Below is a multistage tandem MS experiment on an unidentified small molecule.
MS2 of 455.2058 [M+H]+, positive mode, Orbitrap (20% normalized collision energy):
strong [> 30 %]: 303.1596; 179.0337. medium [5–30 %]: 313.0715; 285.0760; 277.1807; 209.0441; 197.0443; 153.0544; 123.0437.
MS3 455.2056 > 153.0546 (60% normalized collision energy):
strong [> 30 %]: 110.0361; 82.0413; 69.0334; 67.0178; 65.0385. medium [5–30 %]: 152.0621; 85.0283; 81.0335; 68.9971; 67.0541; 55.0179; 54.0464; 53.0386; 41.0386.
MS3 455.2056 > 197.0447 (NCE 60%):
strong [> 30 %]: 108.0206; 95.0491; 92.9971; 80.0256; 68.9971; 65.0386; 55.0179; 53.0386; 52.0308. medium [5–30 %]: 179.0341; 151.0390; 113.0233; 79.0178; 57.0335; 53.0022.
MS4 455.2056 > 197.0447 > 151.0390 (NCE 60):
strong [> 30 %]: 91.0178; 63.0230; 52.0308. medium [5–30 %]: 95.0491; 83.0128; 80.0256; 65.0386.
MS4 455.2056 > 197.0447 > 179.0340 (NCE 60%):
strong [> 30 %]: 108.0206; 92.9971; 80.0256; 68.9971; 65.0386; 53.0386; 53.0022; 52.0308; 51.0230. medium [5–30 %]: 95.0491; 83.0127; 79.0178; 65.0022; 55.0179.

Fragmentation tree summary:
C26H31O7+ -(C18H22O4)-> C8H9O3+
C26H31O7+ -(C17H22O2)-> C9H9O5+ -(CH2O2)-> C8H7O3+
C26H31O7+ -(C17H22O2)-> C9H9O5+ -(H2O)-> C9H7O4+
Formula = C26H30O7
Class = Flavonoids / Flavans
Np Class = Shikimates and Phenylpropanoids > Flavonoids > Dihydroflavonols
Name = Kushenol I
Smiles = C=C(C)C(CC=C(C)C)Cc1c(O)cc(OC)c2c1OC(c1ccc(O)cc1O)C(O)C2=O
